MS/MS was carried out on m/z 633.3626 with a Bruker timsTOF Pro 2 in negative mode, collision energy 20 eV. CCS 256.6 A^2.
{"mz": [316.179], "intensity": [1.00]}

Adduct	[2M-H]-
Formula	C16H23N5O2
